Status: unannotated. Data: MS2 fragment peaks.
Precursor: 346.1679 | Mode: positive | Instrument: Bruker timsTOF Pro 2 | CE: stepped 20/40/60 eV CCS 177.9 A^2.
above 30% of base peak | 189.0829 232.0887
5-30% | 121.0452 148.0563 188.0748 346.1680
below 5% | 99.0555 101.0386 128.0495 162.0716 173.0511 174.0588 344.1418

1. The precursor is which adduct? [M+H]+
2. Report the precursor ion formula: C17H21FN5O2+
3. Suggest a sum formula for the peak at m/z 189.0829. C11H10FN2+
4. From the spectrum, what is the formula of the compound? C17H20FN5O2
5. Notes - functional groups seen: lactam, urea, benzene ring, imidazole, aryl fluoride
6. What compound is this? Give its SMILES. Cn1ccnc1C(NC(=O)N1CCNC(=O)CC1)c1cccc(F)c1
